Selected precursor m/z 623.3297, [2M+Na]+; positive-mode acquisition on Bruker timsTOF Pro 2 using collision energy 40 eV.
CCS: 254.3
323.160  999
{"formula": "C15H20N6O", "fragments": "323.160 C15H20N6NaO+"}
